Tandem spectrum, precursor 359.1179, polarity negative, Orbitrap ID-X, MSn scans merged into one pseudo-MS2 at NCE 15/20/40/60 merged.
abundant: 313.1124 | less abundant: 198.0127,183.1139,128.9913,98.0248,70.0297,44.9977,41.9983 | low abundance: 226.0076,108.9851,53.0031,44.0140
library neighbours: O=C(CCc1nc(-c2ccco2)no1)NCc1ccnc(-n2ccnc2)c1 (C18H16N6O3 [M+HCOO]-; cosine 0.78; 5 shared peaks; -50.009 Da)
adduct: [M+HCOO]-
neutral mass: 314.1197
formula: C15H20ClFN2O2
fragments: 313.1124 C15H19ClFN2O2-, 98.0248 C4H4NO2-, 41.9983 CNO-
neutral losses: CH2O2 (formic acid from the adduct) to 313.1124
groups: amide, alcohol, tertiary amine, benzene ring, piperidine, aryl fluoride, aryl chloride
smiles: O=C(NC(CO)CN1CCCCC1)c1cc(F)cc(Cl)c1
